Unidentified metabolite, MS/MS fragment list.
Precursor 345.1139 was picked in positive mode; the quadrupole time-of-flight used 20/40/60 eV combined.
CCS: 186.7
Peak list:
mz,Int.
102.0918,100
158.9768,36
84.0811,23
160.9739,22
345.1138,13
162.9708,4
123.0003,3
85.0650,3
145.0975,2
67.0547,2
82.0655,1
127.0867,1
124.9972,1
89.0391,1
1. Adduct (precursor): [M+H]+
2. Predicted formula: C16H22Cl2N2O2
3. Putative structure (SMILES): CCCC(NC(=O)N1CCCC1CO)c1ccc(Cl)c(Cl)c1
